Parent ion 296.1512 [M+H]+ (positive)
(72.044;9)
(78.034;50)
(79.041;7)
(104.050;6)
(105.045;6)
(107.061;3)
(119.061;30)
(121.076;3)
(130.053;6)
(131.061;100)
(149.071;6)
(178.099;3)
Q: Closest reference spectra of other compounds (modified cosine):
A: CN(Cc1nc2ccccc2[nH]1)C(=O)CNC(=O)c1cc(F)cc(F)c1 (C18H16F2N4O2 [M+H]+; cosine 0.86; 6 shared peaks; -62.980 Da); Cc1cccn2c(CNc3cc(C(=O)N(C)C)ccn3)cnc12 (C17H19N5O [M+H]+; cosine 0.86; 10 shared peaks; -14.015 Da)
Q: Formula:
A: C16H17N5O
Q: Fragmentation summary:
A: 149.071 C8H9N2O+, 131.061 C8H7N2+, 130.053 C8H6N2+, 119.061 C7H7N2+, 105.045 C6H5N2+, 79.041 C5H5N+, 78.034 C5H4N+, 72.044 C3H6NO+
Q: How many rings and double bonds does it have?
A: 11
Q: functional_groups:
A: amide, pyridine, imidazole
Q: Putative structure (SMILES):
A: CN(C)C(=O)c1ccnc(NCc2cnc3ccccn23)c1
Q: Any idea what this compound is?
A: 2-[({imidazo[1,2-a]pyridin-3-yl}methyl)amino]-N,N-dimethylpyridine-4-carboxamide
Q: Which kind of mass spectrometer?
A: Bruker timsTOF Pro 2
Q: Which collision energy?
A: 60 eV
Q: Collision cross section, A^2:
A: 175.4
